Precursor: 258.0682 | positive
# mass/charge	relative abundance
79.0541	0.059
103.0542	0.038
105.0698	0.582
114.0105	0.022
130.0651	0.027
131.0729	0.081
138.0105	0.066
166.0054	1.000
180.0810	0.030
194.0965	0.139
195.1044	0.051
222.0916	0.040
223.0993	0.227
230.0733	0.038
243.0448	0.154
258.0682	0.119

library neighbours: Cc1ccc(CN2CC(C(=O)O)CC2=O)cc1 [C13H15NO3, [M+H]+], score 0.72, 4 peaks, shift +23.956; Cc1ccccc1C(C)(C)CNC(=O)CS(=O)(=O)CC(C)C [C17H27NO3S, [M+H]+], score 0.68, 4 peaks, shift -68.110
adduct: [M+H]+
formula: C15H12ClNO
fragments: 243.0448 C14H10ClNO+, 223.0993 C15H13NO+, 194.0965 C14H12N+, 166.0054 C8H5ClNO+, 131.0729 C9H9N+
smiles: Cc1ccc(C2=Nc3ccc(Cl)cc3OC2)cc1
instrument: Orbitrap ID-X
collision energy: NCE 45%
